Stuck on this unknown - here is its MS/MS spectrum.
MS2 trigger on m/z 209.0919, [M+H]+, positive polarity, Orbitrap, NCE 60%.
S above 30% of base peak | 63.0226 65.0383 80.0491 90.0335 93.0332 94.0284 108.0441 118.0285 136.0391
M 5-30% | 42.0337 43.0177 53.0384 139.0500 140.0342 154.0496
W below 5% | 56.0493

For [M+H]+ the neutral molecule weighs 209.0919 - 1.0073 = 208.0846.
With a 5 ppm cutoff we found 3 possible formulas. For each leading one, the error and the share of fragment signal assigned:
C8H14F2N2S +0.2 ppm, 30%
C10H12N2O3 -0.8 ppm, 100%
C5H13ClN6O +3.3 ppm, 8%
The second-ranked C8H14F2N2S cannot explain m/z 108.0441, whereas C10H12N2O3 assigns it as C6H6NO+.
C10H12N2O3 accounts for the largest share of fragment intensity and is selected (-0.8 ppm, RDBE 6).
Fragments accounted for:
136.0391 C7H6NO2+, loss of C3H7NO
118.0285 C7H4NO+, loss of C3H9NO2
108.0441 C6H6NO+, loss of C4H7NO2
94.0284 C5H4NO+, loss of C5H9NO2
90.0335 C6H4N+, loss of C4H9NO3
80.0491 C5H6N+, loss of C5H7NO3
43.0177 C2H3O+, loss of C8H10N2O2
Which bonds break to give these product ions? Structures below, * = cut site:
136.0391 *c1ccc(C(=O)O)c(C)n1
90.0335 *c1ccc(*)c(C)n1
We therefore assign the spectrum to Cc1nc(C(=O)N(C)C)ccc1C(=O)O, a compound of formula C10H12N2O3.
